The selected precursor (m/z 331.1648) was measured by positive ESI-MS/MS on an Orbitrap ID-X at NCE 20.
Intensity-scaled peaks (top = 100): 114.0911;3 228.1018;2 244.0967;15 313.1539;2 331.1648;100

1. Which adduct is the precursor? [M+H]+
2. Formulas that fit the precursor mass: C18H22N2O4 (-1.3 ppm), C13H22F4N2O3 (+2.6 ppm), C11H19F5N6 (-4.9 ppm); 24 CHNOPSFCl formulas within 5 ppm
3. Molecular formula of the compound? C18H22N2O4
4. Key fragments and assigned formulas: 244.0967 C14H14NO3+
5. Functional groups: lactam; ketone; tertiary amine; benzene ring; morpholine
6. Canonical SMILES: CC(=O)C1=C(O)C(=O)N(CCN2CCOCC2)C1c1ccccc1
